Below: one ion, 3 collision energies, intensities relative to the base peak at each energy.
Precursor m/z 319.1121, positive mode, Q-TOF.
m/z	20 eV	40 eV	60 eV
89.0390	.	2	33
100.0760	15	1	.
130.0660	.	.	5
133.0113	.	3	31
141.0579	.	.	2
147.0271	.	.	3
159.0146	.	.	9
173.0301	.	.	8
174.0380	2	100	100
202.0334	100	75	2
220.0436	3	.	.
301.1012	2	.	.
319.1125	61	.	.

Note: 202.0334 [C11H8NOS+] is the top peak at low CE, replaced by 174.0380 [C10H8NS+] once the energy is high.
{"adduct": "[M+H]+", "formula": "C16H18N2O3S", "smiles": "Cc1nc(-c2cccc(C(=O)N3CC(O)CC3CO)c2)cs1"}
